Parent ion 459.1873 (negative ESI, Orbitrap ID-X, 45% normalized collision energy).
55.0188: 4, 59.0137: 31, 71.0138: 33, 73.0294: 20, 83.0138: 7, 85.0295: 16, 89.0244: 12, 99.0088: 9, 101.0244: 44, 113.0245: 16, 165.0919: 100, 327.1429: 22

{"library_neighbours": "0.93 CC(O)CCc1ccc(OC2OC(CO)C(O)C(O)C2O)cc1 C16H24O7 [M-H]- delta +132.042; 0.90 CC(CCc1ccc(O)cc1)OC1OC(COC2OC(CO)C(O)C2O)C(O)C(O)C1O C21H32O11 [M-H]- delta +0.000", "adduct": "[M-H]-", "neutral_mass": "460.1945", "candidate_formulas": "C21H32O11 (+0.2 ppm), C19H28N10S2 (+1.3 ppm), C15H28ClF3N8O3 (+4.5 ppm); 105 CHNOPSFCl formulas within 5 ppm", "formula": "C21H32O11", "precursor_ion": "C21H31O11-", "fragments": "165.0919 C10H13O2-, 113.0245 C5H5O3-, 101.0244 C4H5O3-, 89.0244 C3H5O3-, 85.0295 C4H5O2-, 73.0294 C3H5O2-, 71.0138 C3H3O2-, 59.0137 C2H3O2-", "diagnostic_ions": "113.0245 = hexuronic-acid or hexose ring fragment, 59.0137 = acetate or sugar cross-ring ion", "class": "Lipids and lipid-like molecules > Fatty Acyls > Fatty acyl glycosides", "smiles": "CC(CCc1ccc(O)cc1)OC1OC(COC2OCC(O)(CO)C2O)C(O)C(O)C1O", "main_genus": "Betula"}
